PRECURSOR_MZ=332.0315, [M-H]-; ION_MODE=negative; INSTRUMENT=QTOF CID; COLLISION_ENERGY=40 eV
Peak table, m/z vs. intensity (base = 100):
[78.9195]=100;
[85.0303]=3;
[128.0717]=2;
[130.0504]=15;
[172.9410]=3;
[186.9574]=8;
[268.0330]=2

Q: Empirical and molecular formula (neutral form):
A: C13H17BrFNO3
Q: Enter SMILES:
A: C(N(CC)Cc1cc(Br)ccc1F)C(C)(O)C(=O)O
